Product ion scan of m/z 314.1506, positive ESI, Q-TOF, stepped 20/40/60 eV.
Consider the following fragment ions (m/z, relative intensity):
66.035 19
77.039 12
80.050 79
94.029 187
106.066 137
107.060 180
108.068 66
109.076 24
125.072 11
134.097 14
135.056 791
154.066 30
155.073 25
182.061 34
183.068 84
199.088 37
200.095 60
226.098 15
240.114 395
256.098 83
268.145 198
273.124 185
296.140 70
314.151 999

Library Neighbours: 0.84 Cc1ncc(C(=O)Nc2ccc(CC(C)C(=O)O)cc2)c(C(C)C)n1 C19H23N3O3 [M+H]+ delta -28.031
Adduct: [M+H]+
Formula: C17H19N3O3
Fragments: 268.145 C16H18N3O+; 240.114 C14H14N3O+; 135.056 C7H7N2O+
Neutral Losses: CH2O2 (formic acid (or H2O + CO)) to 268.145
Smiles: Cc1ncc(C(=O)Nc2ccc(CC(C)C(=O)O)cc2)c(C)n1
